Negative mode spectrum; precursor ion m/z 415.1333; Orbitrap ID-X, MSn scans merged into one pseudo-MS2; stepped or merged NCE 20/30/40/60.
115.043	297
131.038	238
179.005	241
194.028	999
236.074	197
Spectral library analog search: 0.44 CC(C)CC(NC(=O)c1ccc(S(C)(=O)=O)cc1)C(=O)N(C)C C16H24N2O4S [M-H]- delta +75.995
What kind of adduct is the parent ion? [M-H]-
So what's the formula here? C21H24N2O5S
Please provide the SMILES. CCCn1cc(S(=O)(=O)CC(=O)Nc2ccc(OC)cc2OC)c2ccccc21
